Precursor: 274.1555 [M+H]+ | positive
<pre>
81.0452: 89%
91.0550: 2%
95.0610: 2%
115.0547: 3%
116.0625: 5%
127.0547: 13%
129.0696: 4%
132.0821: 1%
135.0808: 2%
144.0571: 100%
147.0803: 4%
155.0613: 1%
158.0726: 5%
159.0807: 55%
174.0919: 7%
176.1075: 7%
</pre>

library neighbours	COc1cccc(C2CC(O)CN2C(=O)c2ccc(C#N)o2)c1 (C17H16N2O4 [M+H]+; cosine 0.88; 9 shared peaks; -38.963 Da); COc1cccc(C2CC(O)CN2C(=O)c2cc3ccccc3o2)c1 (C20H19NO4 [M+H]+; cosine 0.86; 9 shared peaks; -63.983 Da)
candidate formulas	C15H19N3O2 (+1.8 ppm), C12H20FN3O3 (-2.4 ppm), C12H23ClF3N (+4.1 ppm), C13H24NO3P (-4.2 ppm), C14H24ClNO2 (-4.9 ppm); 12 CHNOPSFCl formulas within 10 ppm
formula	C15H19N3O2
smiles	c1c(OC)cccc1C1CC(O)CN1Cc1c[nH]cn1
instrument	Bruker timsTOF Pro 2
collision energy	40 eV
ccs	165.0
